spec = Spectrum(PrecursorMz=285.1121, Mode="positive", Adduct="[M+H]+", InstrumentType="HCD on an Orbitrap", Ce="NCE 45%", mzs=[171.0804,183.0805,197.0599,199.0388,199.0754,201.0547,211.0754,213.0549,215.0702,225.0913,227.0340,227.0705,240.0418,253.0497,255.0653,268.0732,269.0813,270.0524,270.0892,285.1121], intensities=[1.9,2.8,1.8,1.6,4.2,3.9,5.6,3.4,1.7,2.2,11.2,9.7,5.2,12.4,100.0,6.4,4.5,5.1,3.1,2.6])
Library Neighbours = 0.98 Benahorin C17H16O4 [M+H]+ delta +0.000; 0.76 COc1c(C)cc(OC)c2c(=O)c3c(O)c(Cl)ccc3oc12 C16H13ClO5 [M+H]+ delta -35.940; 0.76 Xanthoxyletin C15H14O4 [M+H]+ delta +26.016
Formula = C17H16O4
Precursor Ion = C17H17O4+
Smiles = C(=C)C(C)(C)c1c2occc2c(OC)c2ccc(=O)oc12
Name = Furopinnarin
Main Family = Rutaceae
